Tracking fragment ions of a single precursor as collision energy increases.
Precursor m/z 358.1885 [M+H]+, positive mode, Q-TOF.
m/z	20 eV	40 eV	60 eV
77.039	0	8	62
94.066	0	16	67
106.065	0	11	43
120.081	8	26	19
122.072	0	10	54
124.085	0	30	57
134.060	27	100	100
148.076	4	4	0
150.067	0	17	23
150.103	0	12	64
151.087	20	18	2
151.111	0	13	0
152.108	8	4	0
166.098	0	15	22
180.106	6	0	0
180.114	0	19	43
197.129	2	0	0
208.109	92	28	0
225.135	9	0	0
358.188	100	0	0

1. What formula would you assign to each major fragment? 180.114 C9H14N3O+; 166.098 C8H12N3O+; 151.087 C8H11N2O+; 150.103 C8H12N3+; 150.067 C7H8N3O+; 122.072 C6H8N3+; 77.039 C6H5+
2. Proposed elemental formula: C18H23N5O3
3. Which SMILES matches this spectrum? COCCn1nnc2c1CC(c1nc(-c3occc3C(C)C)no1)CC2
